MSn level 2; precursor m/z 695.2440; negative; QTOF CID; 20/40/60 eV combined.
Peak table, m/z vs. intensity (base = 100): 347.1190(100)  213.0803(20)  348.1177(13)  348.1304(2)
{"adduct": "[2M-H]-", "formula": "C16H20N4O3S", "precursor_ion": "C32H39N8O6S2-"}
